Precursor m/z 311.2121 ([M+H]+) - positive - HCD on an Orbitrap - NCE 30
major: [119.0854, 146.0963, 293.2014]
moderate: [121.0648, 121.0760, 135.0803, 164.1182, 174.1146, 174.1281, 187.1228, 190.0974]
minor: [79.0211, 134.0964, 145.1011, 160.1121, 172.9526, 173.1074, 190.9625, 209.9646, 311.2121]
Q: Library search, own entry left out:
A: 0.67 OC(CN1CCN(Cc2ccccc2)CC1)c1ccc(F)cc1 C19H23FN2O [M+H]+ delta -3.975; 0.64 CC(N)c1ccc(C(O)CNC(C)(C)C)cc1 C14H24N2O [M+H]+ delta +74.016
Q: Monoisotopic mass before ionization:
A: 310.2045
Q: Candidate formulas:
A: C12H28ClFN6 (+0.1 ppm), C20H26N2O (+1.0 ppm), C12H30N4O3S (+3.1 ppm); 8 CHNOPSFCl formulas within 5 ppm
Q: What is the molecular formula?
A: C20H26N2O
Q: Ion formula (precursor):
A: C20H27N2O+
Q: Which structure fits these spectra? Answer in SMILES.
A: c1cc(C(O)CN2CCN(c3ccccc3C)CC2)ccc1C
Q: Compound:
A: 1-(4-METHYLPHENYL)-2-[4-(2-METHYLPHENYL)PIPERAZIN-1-YL]ETHAN-1-OL
